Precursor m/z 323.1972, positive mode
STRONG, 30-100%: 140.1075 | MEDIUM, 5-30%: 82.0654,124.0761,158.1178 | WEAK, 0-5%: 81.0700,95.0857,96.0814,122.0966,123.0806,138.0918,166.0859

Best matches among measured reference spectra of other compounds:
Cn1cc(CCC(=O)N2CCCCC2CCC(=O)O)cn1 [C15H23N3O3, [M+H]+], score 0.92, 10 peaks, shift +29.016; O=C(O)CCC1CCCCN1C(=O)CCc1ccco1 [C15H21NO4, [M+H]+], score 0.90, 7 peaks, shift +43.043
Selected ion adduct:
[M+H]+
What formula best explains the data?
C17H26N2O4
Functional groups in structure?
carboxylic acid; amide; piperidine
2D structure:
Cc1noc(C)c1C(C)CC(=O)N1CCCCC1CCC(=O)O
Which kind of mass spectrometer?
Bruker timsTOF Pro 2
CE:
40 eV
CCS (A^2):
171.3
